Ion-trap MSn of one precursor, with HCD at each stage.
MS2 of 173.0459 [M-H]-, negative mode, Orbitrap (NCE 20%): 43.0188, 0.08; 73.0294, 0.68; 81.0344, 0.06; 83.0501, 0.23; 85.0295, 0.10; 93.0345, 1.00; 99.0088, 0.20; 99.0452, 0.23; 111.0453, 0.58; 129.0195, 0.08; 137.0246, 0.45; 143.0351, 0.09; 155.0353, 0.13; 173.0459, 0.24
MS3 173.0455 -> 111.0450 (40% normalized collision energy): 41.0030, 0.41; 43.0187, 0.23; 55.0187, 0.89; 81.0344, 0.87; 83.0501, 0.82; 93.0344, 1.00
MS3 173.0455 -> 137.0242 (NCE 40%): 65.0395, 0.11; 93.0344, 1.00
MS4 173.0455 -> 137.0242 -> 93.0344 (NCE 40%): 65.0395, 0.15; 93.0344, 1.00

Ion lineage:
C7H9O5- -(CH2O3)-> C6H7O2-
C7H9O5- -(H4O2)-> C7H5O3- -(CO2)-> C6H5O-
Q: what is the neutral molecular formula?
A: C7H10O5
Q: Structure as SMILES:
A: O=C(O)C1=CC(O)C(O)C(O)C1
Q: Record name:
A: shikimic acid
Q: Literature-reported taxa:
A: Prunus avium, Solanum lycopersicum, Saccharomyces cerevisiae and others
